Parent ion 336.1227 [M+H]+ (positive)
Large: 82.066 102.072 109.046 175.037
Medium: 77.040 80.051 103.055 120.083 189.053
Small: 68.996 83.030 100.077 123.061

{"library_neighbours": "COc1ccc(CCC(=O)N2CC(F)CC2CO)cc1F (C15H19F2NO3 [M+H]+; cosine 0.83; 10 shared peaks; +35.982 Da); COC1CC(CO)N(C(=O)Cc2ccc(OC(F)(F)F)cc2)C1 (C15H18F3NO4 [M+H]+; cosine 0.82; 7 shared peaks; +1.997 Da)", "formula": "C15H17F4NO3", "groups": "amide; alcohol; benzene ring; pyrrolidine; trifluoromethyl", "smiles": "O=C(CCc1ccc(OC(F)(F)F)cc1)N1CC(F)CC1CO", "instrument": "Bruker timsTOF Pro 2", "collision_energy": "60 eV", "ccs": "165.6"}
